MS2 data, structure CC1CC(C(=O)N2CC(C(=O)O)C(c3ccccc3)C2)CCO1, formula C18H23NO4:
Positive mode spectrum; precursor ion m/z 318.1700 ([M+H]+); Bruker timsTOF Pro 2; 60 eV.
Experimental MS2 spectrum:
145.0652 : 18 (C10H9O+) | 144.0804 : 7 (C10H10N+) | 129.0698 : 100 (C10H9+) | 128.0620 : 73 (C10H8+) | 127.0543 : 51 (C10H7+) | 117.0700 : 33 (C9H9+)
115.0545 : 19 (C9H7+) | 103.0544 : 7 (C8H7+) | 91.0544 : 31 (C7H7+) | 81.0700 : 24 (C6H9+) | 79.0544 : 33 (C6H7+) | 77.0386 : 14 (C6H5+)
CCS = 173.9
